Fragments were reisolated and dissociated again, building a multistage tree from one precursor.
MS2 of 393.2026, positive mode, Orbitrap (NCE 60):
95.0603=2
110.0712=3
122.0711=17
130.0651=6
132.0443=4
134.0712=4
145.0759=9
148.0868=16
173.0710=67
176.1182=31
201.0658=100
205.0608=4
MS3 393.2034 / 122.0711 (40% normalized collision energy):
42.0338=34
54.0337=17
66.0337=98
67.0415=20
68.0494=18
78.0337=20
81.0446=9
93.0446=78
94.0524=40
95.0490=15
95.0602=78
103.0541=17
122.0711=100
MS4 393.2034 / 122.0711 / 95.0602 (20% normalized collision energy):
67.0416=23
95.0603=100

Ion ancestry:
C21H25N6O2+, minus C15H17N3O2 gives C6H8N3+, minus CHN gives C5H7N2+
1. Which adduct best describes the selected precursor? [M+H]+
2. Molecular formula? C21H24N6O2
3. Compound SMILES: Cc1ccc(N2CCCC(NC(=O)c3ccc(-n4c(C)c[nH]c4=O)cc3)C2)nn1
4. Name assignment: 4-(5-methyl-2-oxo-2,3-dihydro-1H-imidazol-1-yl)-N-[1-(6-methylpyridazin-3-yl)piperidin-3-yl]benzamide
